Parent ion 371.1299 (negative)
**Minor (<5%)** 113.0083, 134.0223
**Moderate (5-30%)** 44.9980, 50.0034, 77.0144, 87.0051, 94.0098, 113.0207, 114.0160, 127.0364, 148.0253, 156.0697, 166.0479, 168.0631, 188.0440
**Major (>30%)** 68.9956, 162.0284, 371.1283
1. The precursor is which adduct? [M-H]-
2. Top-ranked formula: C17H17F5N4
3. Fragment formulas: 162.0284 C5H3F3N3-, 77.0144 C4HN2-, 68.9956 CF3-
4. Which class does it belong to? Benzylpiperidines
5. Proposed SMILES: Fc1ccc(CN2CCC(Nc3ccc(C(F)(F)F)nn3)CC2)cc1F
6. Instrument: Orbitrap ID-X
7. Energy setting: NCE 45%
